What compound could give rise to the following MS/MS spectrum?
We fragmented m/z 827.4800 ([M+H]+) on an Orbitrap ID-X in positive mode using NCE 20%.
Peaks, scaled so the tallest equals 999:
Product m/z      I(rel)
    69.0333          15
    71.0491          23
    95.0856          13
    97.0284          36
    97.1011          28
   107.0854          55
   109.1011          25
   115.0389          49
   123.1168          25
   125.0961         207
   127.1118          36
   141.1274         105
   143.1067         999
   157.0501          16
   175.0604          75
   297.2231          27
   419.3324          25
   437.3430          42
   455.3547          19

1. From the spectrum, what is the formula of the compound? C43H70O15
2. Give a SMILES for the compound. CC(=O)OC1C(O)COC(OC2CCC34CC35CCC3(C)C(C6(C)CCC(C(C)(C)O)O6)C(O)CC3(C)C5CC(OC3OC(CO)C(O)C(O)C3O)C4C2(C)C)C1O
3. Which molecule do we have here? Isoastragaloside II
